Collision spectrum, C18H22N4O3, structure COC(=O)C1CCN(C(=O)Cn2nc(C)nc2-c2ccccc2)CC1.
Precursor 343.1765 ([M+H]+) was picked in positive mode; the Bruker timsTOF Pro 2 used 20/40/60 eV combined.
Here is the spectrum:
>30%: [82.065 [C5H8N+] 343.177 [C18H23N4O3+]]
5-30%: [104.050 [C7H6N+] 113.060 [C6H9O2+] 142.087 [C7H12NO2+] 156.103 [C8H14NO2+]]
<5%: [80.050 [C5H6N+] 81.034 [C5H5O+] 96.081 [C6H10N+] 131.061 172.088 [C10H10N3+] 200.083 [C11H10N3O+]]
Ion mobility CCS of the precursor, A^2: 187.9
